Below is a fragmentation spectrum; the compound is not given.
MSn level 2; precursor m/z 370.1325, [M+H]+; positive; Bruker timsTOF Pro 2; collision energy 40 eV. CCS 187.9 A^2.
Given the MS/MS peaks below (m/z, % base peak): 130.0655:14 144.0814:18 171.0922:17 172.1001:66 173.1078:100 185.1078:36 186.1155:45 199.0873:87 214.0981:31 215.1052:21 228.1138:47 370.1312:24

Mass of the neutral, [M+H]+ basis: 370.1325 - 1.0073 = 369.1252 Da
formula_candidates=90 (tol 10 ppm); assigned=C20H20ClN3O2; error=+2.2 ppm; rdbe=12
Formulas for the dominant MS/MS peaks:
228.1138 C13H14N3O+, loss of C7H7ClO
214.0981 C12H12N3O+, loss of C8H9ClO
199.0873 C12H11N2O+, loss of C8H10ClNO
173.1078 C11H13N2+, loss of C9H8ClNO2
172.1001 C11H12N2+, loss of C9H9ClNO2
Substructures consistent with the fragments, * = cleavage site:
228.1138 *CNC(=O)c1c(C)nn(-c2ccccc2)c1C
214.0981 *NC(=O)c1c(C)nn(-c2ccccc2)c1C
199.0873 *C(=O)c1c(C)nn(-c2ccccc2)c1C
173.1078 *c1c(C)nn(-c2ccccc2)c1C
What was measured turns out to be Cc1nn(-c2ccccc2)c(C)c1C(=O)NCCOc1ccc(Cl)cc1, i.e. C20H20ClN3O2.
